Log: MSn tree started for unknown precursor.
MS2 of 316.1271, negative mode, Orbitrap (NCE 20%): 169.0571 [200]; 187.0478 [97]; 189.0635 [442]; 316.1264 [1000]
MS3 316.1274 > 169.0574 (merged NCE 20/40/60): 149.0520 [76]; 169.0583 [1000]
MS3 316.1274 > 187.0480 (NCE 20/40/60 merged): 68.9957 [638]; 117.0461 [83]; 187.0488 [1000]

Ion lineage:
C14H17F3N3O2- -(C6H10FNO2)-> C8H7F2N2-
C14H17F3N3O2- -(C6H11NO2)-> C8H6F3N2-
1. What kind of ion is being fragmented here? [M-H]-
2. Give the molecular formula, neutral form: C14H18F3N3O2
3. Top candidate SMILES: O=C(Cn1nc(C(F)(F)F)cc1C1CC1)NCC1CCCO1
